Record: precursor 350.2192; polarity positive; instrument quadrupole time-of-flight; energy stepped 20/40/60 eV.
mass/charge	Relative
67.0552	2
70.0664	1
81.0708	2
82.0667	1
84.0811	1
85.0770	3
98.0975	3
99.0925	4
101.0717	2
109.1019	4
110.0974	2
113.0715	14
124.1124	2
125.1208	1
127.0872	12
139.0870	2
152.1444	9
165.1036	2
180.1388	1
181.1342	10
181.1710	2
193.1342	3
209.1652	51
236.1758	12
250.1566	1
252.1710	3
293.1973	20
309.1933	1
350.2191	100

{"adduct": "[M+H]+", "candidate_formulas": "C17H27N5O3 (+1.5 ppm), C15H32N3O4P (-3.2 ppm), C17H30ClF2N3 (+6.6 ppm); 19 CHNOPSFCl formulas within 10 ppm", "formula": "C17H27N5O3", "smiles": "C1(NC(=O)Cc2nonc2C)CCN(C2CCNC2=O)CC(C)(C)C1"}
